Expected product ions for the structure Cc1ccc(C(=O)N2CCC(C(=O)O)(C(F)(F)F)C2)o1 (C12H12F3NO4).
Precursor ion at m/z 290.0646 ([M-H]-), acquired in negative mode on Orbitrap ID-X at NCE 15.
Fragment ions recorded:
mz,intensity,formula
62.9883,10,
206.0618,2,C11H9FNO2-
226.0682,100,C11H10F2NO2-
246.0744,25,C11H11F3NO2-
290.0644,2,C12H11F3NO4-
